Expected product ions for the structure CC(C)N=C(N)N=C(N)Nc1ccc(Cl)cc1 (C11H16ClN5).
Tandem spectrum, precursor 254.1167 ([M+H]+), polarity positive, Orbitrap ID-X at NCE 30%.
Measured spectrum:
[43.0291]=3|[60.0556]=5|[102.1026]=38|[128.0262]=4|[153.0215]=13|[170.0479]=100|[195.0433]=4|[254.1165]=5
